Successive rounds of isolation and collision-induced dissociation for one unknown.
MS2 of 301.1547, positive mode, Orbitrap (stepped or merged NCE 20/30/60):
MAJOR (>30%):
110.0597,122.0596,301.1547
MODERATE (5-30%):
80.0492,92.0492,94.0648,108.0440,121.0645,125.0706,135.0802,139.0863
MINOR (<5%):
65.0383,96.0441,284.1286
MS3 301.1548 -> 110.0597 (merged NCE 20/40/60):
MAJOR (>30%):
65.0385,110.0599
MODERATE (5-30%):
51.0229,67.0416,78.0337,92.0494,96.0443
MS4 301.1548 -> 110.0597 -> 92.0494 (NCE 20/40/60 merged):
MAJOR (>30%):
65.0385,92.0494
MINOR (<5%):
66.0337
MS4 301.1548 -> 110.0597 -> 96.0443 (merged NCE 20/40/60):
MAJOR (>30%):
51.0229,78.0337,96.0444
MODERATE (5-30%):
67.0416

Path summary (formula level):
C17H21N2O3+ -(C11H13NO2)-> C6H8NO+ -(H2O)-> C6H6N+
C17H21N2O3+ -(C11H13NO2)-> C6H8NO+ -(CH2)-> C5H6NO+
1. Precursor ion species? [M+H]+
2. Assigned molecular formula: C17H20N2O3
3. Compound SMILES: c1(OC)ncccc1CNC(=O)CCc1ccc(OC)cc1
